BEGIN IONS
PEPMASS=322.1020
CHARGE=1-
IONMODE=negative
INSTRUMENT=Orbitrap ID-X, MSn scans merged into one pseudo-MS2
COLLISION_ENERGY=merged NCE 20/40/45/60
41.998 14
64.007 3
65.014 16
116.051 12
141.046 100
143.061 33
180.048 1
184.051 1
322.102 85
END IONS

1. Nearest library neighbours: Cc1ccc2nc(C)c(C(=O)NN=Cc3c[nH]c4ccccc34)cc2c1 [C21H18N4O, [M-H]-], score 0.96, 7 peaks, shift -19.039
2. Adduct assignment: [M-H]-
3. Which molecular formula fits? C18H17N3OS
4. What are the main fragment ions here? 143.061 C9H7N2-; 141.046 C9H5N2-; 116.051 C8H6N-; 41.998 CNO-
5. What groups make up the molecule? amide, benzene ring, indole, thiophene
6. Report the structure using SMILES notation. O=C(NN=Cc1c[nH]c2ccccc12)c1csc2c1CCCC2
